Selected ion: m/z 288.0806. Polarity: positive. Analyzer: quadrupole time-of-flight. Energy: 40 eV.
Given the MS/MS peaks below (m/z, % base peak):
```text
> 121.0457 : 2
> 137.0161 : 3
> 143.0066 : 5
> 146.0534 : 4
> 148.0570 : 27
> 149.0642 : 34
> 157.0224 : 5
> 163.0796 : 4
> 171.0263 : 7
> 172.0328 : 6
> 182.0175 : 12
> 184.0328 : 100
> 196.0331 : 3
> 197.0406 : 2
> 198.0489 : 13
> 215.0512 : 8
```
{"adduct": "[M+H]+", "neutral_mass": "287.0724", "precursor_ion": "C13H16ClFNO3+", "fragments": "184.0328 C9H8ClFN+; 149.0642 C9H8FN+; 148.0570 C9H7FN+", "formula": "C13H15ClFNO3", "rdbe": "6", "groups": "carboxylic acid, tertiary amine, benzene ring, morpholine, aryl fluoride, aryl chloride", "smiles": "CC(C(=O)O)N1CCOC(c2ccc(F)c(Cl)c2)C1"}
